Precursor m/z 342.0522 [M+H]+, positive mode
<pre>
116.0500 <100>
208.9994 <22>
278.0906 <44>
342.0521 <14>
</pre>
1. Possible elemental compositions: C14H10F3N3O2S (+1.0 ppm), C12H7N9O2S (+1.7 ppm), C19H7N3O4 (+3.7 ppm); 105 CHNOPSFCl formulas within 10 ppm
2. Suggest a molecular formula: C14H10F3N3O2S
3. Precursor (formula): C14H11F3N3O2S+
4. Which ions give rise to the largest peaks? 208.9994 C6H4F3N2OS+; 116.0500 C8H6N+
5. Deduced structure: N#Cc1ccc(CS(=O)(=O)Nc2cccc(C(F)(F)F)n2)cc1
6. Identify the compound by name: 1-(4-cyanophenyl)-N-[6-(trifluoromethyl)pyridin-2-yl]methanesulfonamide
7. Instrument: Bruker timsTOF Pro 2
8. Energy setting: 20 eV
9. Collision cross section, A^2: 163.0
